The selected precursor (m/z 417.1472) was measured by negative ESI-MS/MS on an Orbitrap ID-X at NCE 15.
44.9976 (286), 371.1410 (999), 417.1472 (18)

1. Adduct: [M+HCOO]-
2. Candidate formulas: C21H25O4P (-0.1 ppm), C20H21FN2O4 (+1.2 ppm), C17H22F2N2O5 (-1.8 ppm); 47 CHNOPSFCl formulas within 5 ppm
3. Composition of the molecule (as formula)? C20H21FN2O4
4. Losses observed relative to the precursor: CH2O2 (formic acid from the adduct) to 371.1410
5. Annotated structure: COc1cc(OC)cc(C(=O)NCC2CC(=O)N(c3ccc(F)cc3)C2)c1
